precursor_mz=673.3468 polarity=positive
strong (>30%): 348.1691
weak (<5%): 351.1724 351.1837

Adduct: [2M+Na]+
Neutral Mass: 325.1790
Formula: C19H23N3O2
Fragments: 348.1691 C19H23N3NaO2+
Instrument: Bruker timsTOF Pro 2
Collision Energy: 20 eV
Ccs: 256.7
